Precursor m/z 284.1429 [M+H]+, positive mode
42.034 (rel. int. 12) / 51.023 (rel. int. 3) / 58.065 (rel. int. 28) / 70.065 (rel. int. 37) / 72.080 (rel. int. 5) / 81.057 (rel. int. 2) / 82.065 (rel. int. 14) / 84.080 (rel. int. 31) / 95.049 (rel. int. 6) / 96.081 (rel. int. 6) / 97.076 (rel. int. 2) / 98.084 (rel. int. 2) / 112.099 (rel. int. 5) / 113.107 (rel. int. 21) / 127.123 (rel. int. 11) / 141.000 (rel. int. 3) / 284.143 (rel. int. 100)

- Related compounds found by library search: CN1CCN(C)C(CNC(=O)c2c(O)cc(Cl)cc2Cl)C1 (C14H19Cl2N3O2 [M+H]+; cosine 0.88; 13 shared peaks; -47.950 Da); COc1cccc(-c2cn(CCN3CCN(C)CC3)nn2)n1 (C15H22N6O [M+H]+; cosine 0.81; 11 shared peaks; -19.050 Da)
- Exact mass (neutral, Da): 283.1354
- Which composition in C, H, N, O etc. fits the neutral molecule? C13H21N3O2S
- Identify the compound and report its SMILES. C1CN(C)C(CNS(=O)(=O)c2ccccc2)CN1C
- Which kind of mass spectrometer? Orbitrap ID-X, MSn scans merged into one pseudo-MS2
- Collision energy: merged NCE 20/40/45/60
